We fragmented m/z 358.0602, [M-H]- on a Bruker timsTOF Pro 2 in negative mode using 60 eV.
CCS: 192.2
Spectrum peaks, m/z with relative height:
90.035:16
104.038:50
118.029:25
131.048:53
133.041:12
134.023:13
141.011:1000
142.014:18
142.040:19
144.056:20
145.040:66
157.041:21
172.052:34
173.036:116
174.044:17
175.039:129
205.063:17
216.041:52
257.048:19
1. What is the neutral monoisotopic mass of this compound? 359.0673
2. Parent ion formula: C17H13ClN3O4-
3. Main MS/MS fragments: 216.041 C10H6N3O3-; 145.040 C8H5N2O-; 141.011 C7H6ClO-
4. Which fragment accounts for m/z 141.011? C7H6ClO-
5. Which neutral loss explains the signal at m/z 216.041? C7H7ClO
6. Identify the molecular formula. C17H14ClN3O4
7. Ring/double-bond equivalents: 12
8. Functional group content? amide, benzene ring, aryl chloride
9. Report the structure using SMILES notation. Cc1c(Cl)cccc1OCC(=O)Nc1cccc(-c2noc(=O)[nH]2)c1
